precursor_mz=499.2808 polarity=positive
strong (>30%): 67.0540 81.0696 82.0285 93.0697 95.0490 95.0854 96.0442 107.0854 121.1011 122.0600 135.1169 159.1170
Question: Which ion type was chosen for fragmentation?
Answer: [M+H]+
Question: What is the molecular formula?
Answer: C28H38N2O6
Question: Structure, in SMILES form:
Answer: CC1=CC(C)CC(C)C(Cc2cnco2)OC(=O)C(C)=CC(C)CC(C)C(Cc2cnco2)OC1=O
Question: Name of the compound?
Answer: FW-04-806
Question: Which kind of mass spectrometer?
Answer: Orbitrap ID-X
Question: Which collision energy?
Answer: 60% (normalized)
